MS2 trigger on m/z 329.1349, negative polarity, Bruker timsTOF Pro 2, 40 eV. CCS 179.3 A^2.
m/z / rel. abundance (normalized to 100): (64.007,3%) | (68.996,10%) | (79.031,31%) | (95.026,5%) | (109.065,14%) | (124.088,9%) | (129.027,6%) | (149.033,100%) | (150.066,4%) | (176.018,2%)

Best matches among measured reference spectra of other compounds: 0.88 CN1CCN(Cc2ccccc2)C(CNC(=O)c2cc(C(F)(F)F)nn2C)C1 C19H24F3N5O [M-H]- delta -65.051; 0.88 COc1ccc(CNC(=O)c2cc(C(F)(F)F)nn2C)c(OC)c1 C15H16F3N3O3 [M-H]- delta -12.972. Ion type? [M-H]-. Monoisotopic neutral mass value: 330.1416. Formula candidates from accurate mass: C14H22N2O7 (-1.6 ppm), C10H27ClN6S2 (-1.6 ppm), C13H17F3N6O (+1.8 ppm), C23H22S (-6.2 ppm); 58 CHNOPSFCl formulas within 10 ppm. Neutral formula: C13H17F3N6O. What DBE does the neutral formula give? 7. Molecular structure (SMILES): CCc1nn(C)cc1NC(=O)NCc1cc(C(F)(F)F)nn1C.
